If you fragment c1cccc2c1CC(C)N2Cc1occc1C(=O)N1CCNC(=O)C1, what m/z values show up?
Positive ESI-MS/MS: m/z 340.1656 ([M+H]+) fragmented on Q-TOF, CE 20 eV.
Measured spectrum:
[109.029,7%] [C6H5O2+]
[118.066,3%] [C8H8N+]
[132.082,16%] [C9H10N+]
[133.089,15%] [C9H11N+]
[146.097,2%] [C10H12N+]
[179.082,9%] [C9H11N2O2+]
[207.077,26%] [C10H11N2O3+]
[240.102,100%] [C15H14NO2+]
[340.166,72%] [C19H22N3O3+]
